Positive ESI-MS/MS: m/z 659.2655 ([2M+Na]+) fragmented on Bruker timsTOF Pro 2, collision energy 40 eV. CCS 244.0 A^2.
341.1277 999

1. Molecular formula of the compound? C17H19FN2O3
2. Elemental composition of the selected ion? C34H38F2N4NaO6+
3. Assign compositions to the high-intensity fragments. 341.1277 C17H19FN2NaO3+
